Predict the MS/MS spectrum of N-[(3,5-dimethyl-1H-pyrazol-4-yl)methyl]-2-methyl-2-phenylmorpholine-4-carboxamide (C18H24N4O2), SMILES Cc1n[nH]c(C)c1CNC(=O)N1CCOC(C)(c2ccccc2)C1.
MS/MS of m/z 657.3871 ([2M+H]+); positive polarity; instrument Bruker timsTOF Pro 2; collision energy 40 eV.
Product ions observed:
mzs = np.array([329.196,97.076,109.076,221.133,150.054])
intensities = np.array([100,38,8,4,2])
